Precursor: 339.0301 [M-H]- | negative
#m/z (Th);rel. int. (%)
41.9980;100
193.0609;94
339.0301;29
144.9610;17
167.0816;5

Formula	C15H14Cl2N2O3
Fragments	193.0609 C9H9N2O3-; 144.9610 C6H3Cl2-; 41.9980 CNO-
Smiles	O=C(NCCCNC(=O)c1cc(Cl)ccc1Cl)c1ccco1
Instrument	Orbitrap ID-X
Collision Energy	stepped or merged NCE 20/30/60
